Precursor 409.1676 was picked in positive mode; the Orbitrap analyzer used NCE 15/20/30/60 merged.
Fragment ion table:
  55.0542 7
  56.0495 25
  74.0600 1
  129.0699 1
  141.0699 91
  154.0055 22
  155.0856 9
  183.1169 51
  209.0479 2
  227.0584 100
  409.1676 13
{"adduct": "[M+H]+", "formula": "C24H25ClN2O2", "smiles": "c1(Cl)cccc(OCC(O)CNC(C)(C)Cc2ccc3ccccc3c2)c1C#N"}
